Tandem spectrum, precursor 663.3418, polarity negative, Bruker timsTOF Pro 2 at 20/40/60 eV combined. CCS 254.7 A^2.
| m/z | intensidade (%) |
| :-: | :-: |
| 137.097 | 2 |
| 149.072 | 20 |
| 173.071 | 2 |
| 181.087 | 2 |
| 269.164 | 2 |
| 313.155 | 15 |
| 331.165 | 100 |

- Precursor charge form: [2M-H]-
- Formula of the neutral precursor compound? C18H24N2O4
- Major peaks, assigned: 331.165 C18H23N2O4-; 313.155 C18H21N2O3-; 149.072 C8H9N2O-
- Putative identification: 2-[1-({[2-(methylcarbamoyl)phenyl]carbamoyl}methyl)cyclohexyl]acetic acid
- Structure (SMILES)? CNC(=O)c1ccccc1NC(=O)CC1(CC(=O)O)CCCCC1
